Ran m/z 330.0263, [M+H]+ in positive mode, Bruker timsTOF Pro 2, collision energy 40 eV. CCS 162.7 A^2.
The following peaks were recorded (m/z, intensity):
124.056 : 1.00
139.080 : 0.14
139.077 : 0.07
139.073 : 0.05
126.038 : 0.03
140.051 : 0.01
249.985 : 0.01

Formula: C13H12FNO4S2
Smiles: s1cc(C(=O)O)cc1S(=O)(=O)N(CC)c1cccc(F)c1
Name: 5-[ethyl(3-fluorophenyl)sulfamoyl]thiophene-3-carboxylic acid
